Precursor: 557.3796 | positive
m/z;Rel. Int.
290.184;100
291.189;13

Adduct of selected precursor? [2M+Na]+
Computed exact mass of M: 267.1947
So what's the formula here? C14H25N3O2
Instrument: Bruker timsTOF Pro 2
Which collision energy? stepped 20/40/60 eV
Collision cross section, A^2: 229.7
